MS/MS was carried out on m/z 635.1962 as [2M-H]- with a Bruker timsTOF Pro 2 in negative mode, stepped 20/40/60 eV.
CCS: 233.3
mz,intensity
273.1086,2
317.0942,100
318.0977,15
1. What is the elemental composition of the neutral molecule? C16H15FN2O4
2. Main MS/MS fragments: 317.0942 C16H14FN2O4-
